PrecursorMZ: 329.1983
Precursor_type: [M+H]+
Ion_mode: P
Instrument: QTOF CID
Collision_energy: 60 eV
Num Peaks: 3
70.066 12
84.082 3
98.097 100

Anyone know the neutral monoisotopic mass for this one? 328.1899
Give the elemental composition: C18H24N4O2
Loss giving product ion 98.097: C12H13N3O2
Inferred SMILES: c1cc(CNC(=O)c2ccnn2C)ccc1OC1CCN(C)CC1
